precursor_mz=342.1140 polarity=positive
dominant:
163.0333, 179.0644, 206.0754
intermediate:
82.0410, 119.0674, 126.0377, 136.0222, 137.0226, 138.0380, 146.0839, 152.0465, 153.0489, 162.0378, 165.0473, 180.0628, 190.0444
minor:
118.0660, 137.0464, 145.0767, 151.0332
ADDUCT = [M+H]+
CANDIDATE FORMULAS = C13H24ClNO5S (+1.0 ppm), C16H17F2NO5 (-2.2 ppm), C15H15N7OS (+2.5 ppm); 72 CHNOPSFCl formulas within 10 ppm
FORMULA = C15H15N7OS
FRAGMENTS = 206.0754 C10H12N3S+; 190.0444 C9H8N3S+; 165.0473 C8H9N2S+; 163.0333 C8H7N2S+; 151.0332 C7H7N2S+
RDBE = 12
GROUPS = thiophene; pyrimidine
SMILES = Cc1sc2ncnc(NC(C)c3nnc4c(=O)[nH]ccn34)c2c1C
NAME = 3-[1-({5,6-dimethylthieno[2,3-d]pyrimidin-4-yl}amino)ethyl]-7H,8H-[1,2,4]triazolo[4,3-a]pyrazin-8-one
INSTRUMENT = Bruker timsTOF Pro 2
COLLISION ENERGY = 60 eV
CCS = 184.4
